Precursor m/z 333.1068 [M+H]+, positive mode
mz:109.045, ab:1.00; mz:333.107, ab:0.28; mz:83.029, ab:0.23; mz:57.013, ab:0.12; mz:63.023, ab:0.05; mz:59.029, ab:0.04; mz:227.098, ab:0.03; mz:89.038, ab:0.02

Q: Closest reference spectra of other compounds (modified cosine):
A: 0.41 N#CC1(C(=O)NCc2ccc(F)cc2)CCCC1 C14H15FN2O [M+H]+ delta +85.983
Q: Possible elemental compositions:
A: C17H17FN2O2S (+0.1 ppm), C16H19ClF2O3 (+1.3 ppm), C9H21FN4O4S2 (+2.1 ppm), C16H16N2O6 (-4.0 ppm), C19H18ClFO2 (+4.8 ppm); 39 CHNOPSFCl formulas within 5 ppm
Q: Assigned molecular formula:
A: C17H17FN2O2S
Q: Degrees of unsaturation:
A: 10
Q: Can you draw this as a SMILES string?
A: c1(S(=O)(=O)CCC)nc2ccccc2n1Cc1ccccc1F
Q: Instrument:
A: Orbitrap ID-X, MSn scans merged into one pseudo-MS2
Q: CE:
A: NCE 20/30/40/60 merged
